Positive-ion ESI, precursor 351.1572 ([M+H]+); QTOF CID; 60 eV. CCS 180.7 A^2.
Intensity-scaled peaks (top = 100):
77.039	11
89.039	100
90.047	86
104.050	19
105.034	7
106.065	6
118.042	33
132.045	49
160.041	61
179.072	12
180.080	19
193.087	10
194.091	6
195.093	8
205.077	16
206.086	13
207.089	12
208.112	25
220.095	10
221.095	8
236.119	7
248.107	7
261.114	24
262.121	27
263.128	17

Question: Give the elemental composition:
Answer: C18H18N6O2
Question: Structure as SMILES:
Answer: Cc1nc(-c2cccc(NC(=O)c3ccc(CNC(N)=O)cc3)c2)n[nH]1
